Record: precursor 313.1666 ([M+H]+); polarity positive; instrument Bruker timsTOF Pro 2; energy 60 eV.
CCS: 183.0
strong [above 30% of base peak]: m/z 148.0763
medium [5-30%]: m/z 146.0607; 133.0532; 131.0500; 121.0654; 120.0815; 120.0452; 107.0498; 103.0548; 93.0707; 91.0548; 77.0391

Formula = C17H20N4O2
Smiles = O=C(Nc1cnn(CC2CC2)c1)C1NCCOc2ccccc21
